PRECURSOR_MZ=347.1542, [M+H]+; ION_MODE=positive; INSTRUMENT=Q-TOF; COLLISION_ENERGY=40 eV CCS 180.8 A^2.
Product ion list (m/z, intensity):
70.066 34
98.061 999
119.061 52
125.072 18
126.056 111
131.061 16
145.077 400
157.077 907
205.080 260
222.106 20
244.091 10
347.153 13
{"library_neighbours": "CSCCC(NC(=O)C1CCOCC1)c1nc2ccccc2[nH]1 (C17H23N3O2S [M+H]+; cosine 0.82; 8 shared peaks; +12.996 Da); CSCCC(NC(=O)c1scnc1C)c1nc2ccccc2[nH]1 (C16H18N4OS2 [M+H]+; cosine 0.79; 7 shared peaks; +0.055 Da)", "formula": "C17H22N4O2S", "precursor_ion": "C17H23N4O2S+", "diagnostic_ions": "70.066 = pyrrolinium (proline/pyrrolidine immonium)", "groups": "amide; lactam; thioether; benzene ring; imidazole", "smiles": "CSCCC(NC(=O)CN1CCCC1=O)c1nc2ccccc2[nH]1"}
